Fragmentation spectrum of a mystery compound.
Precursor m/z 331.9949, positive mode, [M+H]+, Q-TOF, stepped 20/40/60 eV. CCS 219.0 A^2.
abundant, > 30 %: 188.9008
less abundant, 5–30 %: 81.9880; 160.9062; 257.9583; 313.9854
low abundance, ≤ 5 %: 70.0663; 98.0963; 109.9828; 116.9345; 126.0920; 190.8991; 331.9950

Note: [M+H]+ assumed; M = 331.9949 - 1.0073 = 330.9876 Da.
The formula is C12H14BrNO3S (-0.5 ppm, RDBE 6).
Assign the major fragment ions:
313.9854 C12H13BrNO2S+, loss of water (H2O)
257.9583 C9H9BrNOS+, loss of C3H6O2
188.9008 C5H2BrOS+, loss of C7H13NO2
160.9062 C4H2BrS+, loss of C8H13NO3
126.0920 C7H12NO+, loss of C5H3BrO2S
109.9828 C5H2OS+, loss of C7H13BrNO2
81.9880 C4H2S+, loss of C8H13BrNO3
Explained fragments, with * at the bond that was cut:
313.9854 *C(=O)C(C)CN(C(=O)c1sccc1Br)C1CC1
257.9583 *CN(C(=O)c1sccc1Br)C1CC1
188.9008 *C(=O)c1sccc1Br
160.9062 *c1sccc1Br
The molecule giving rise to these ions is CC(CN(C(=O)c1sccc1Br)C1CC1)C(=O)O (C12H14BrNO3S).
